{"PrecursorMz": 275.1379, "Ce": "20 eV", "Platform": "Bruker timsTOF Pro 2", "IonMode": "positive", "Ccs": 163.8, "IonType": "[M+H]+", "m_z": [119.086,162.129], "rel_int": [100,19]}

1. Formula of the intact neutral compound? C15H18N2O3
2. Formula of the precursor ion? C15H19N2O3+
3. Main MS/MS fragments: 162.129 C11H16N+; 119.086 C9H11+
4. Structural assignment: n1c(C(=O)O)coc1CN(C)Cc1cc(C)ccc1C
